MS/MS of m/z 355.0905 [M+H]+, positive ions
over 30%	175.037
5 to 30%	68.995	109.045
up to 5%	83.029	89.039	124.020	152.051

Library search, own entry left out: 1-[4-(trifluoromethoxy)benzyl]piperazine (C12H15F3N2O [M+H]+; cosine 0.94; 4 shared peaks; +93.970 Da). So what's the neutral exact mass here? 354.0827. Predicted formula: C16H13F3N2O4. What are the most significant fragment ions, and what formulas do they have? 175.037 C8H6F3O+; 89.039 C7H5+; 68.995 CF3+. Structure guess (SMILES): CN(Cc1ccc(OC(F)(F)F)cc1)C(=O)c1ccc(C(=O)O)nc1. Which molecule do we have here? 5-[methyl({[4-(trifluoromethoxy)phenyl]methyl})carbamoyl]pyridine-2-carboxylic acid. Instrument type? Bruker timsTOF Pro 2. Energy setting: 60 eV. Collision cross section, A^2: 174.8.
